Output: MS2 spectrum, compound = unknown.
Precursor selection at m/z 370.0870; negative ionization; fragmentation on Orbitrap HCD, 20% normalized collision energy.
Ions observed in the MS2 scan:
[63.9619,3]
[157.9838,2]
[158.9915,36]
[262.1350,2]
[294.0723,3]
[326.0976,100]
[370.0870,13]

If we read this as [M-H]-, the neutral should be 370.0870 + 1.0073 = 371.0943 Da.
Formula: C15H18FN3O5S, -2.3 ppm, RDBE 8 (one of 66 candidates at 5 ppm).
Candidate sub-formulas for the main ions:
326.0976 C14H17FN3O3S-, loss of carbon dioxide (CO2)
294.0723 C13H13FN3O2S-, loss of C2H4O3
Annotation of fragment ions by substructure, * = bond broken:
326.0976 *c1ccc(S(=O)(=O)Nc2c(C)nn(CCOC)c2C)cc1F
294.0723 *CCn1nc(C)c(NS(=O)(=O)c2ccc(*)c(F)c2)c1C
With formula C15H18FN3O5S, the structure that explains the spectrum is COCCn1nc(C)c(NS(=O)(=O)c2ccc(C(=O)O)c(F)c2)c1C.
